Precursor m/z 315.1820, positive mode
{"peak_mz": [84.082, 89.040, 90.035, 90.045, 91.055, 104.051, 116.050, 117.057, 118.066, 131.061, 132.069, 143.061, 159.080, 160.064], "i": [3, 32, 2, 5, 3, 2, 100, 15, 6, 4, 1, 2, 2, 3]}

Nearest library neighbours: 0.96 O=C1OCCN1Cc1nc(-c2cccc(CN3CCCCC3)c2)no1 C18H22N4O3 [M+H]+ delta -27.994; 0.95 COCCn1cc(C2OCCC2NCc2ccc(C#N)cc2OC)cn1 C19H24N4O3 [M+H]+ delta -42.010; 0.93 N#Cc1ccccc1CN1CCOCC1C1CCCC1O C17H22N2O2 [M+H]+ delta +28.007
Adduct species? [M+H]+
Monoisotopic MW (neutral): 314.1743
Which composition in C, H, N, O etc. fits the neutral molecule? C17H22N4O2
Which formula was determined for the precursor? C17H23N4O2+
Annotate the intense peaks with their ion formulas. 131.061 C8H7N2+, 118.066 C8H8N+, 116.050 C8H6N+, 91.055 C7H7+, 89.040 C7H5+
Which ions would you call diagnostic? 91.055 = benzyl/tropylium, 84.082 = tetrahydropyridinium (piperidine type)
SMILES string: CC(=O)NCc1nc(-c2cccc(CN3CCCCC3)c2)no1
Instrument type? Bruker timsTOF Pro 2
Collision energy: 60 eV
CCS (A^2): 185.1
